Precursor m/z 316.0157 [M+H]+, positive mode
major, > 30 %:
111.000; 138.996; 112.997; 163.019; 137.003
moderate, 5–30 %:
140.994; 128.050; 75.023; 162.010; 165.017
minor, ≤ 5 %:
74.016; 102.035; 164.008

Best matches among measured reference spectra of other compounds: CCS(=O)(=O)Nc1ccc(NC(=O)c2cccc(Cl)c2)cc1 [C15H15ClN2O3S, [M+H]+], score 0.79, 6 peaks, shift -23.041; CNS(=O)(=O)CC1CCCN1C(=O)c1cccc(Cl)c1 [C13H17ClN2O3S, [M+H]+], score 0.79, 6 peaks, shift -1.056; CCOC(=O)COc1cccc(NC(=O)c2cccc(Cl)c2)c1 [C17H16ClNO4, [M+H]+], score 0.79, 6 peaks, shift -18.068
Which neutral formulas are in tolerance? C8H4F2N7O3P (+0.9 ppm), C11H10ClN3O4S (+1.2 ppm), C13H11Cl2NO4 (+6.1 ppm); 77 CHNOPSFCl formulas within 10 ppm
Formula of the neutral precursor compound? C11H10ClN3O4S
What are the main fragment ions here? 163.019 C4H7N2O3S+; 111.000 C6H4Cl+; 75.023 C6H3+; 74.016 C6H2+
Proposed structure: NC(=O)CS(=O)(=O)Cc1noc(-c2ccc(Cl)cc2)n1
So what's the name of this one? 2-{[5-(4-chlorophenyl)-1,2,4-oxadiazol-3-yl]methanesulfonyl}acetamide
MS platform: Bruker timsTOF Pro 2
Collision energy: 60 eV
Collision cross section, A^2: 165.8
